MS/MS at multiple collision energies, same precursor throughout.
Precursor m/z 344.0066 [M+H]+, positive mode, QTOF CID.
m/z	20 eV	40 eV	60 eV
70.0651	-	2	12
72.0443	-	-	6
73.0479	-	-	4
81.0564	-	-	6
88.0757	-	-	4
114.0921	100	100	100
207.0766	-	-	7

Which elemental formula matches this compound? C12H14BrN3O2S
Please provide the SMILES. C=CCN(CCO)Cc1nc(-c2cc(Br)cs2)no1
Compound: 2-({[3-(4-bromothiophen-2-yl)-1,2,4-oxadiazol-5-yl]methyl}(prop-2-en-1-yl)amino)ethan-1-ol
